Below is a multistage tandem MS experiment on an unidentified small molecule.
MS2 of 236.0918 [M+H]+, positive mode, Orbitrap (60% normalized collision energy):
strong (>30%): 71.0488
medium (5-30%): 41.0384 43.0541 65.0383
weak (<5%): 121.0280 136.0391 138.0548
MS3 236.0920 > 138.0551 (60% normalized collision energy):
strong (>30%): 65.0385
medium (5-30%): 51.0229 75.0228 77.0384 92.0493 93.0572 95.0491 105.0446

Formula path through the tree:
C12H14NO4+ -(C5H6O2)-> C7H8NO2+
Question: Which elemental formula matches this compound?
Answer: C12H13NO4
Question: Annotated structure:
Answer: O=C(O)c1cccc(NC(=O)C2CCCO2)c1
